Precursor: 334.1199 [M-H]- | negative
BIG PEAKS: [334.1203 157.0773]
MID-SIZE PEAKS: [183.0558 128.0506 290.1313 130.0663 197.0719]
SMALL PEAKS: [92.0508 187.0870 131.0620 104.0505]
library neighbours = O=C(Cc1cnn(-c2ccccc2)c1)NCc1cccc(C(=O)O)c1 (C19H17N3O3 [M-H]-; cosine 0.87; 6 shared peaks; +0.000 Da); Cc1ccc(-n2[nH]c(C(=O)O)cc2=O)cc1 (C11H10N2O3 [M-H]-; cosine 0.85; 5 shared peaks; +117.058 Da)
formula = C19H17N3O3
fragments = 290.1313 C18H16N3O-, 197.0719 C12H9N2O-, 187.0870 C11H11N2O-, 183.0558 C11H7N2O-, 157.0773 C10H9N2-, 130.0663 C9H8N-, 128.0506 C9H6N-
smiles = O=C(Cc1cnn(-c2ccccc2)c1)NCc1ccc(C(=O)O)cc1
name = 4-{[2-(1-phenyl-1H-pyrazol-4-yl)acetamido]methyl}benzoic acid
instrument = Bruker timsTOF Pro 2
collision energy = 20/40/60 eV combined
ccs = 179.9
